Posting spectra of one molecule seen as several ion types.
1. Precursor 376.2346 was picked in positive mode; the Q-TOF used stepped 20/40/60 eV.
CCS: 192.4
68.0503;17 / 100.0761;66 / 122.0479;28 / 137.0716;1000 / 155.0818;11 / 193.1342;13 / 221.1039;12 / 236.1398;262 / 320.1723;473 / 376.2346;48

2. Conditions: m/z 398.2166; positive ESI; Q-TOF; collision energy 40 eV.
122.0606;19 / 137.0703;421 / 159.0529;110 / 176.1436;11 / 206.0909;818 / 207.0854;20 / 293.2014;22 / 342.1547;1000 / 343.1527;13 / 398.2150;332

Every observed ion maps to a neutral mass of 375.2273 from 376.2346 as [M+H]+; 375.2274 from 398.2166 as [M+Na]+.
Which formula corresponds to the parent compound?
C19H29N5O3
Note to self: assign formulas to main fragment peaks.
from the [M+H]+ precursor, 320.1723 C15H22N5O3+; 236.1398 C12H18N3O2+; 137.0716 C7H9N2O+; 100.0761 C5H10NO+
Report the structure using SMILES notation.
c1(C)nnc(C2CC(OC)CN2C(=O)c2cc(C(C)C)n(C(C)(C)C)n2)o1
